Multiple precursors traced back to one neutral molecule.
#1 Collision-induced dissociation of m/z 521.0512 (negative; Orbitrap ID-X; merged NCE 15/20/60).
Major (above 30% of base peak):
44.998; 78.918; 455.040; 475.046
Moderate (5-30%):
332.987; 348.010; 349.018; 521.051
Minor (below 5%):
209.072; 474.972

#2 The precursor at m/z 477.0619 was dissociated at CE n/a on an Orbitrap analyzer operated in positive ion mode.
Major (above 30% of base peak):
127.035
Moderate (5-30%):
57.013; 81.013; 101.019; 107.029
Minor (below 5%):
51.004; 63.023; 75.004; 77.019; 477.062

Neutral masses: 476.0530 from 521.0512 as [M+HCOO]-, 476.0546 from 477.0619 as [M+H]+.
- MolecularFormula: C22H19BrF2N2O3
- Assign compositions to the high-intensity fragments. from the [M+H]+ precursor, 127.035 C7H5F2+, 107.029 C7H4F+
- Can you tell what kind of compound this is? Benzene and substituted derivatives / Benzoic acids and derivatives
- Enter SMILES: CNC(=O)c1ccc(C)c(-n2c(C)cc(OCc3ccc(F)cc3F)c(Br)c2=O)c1
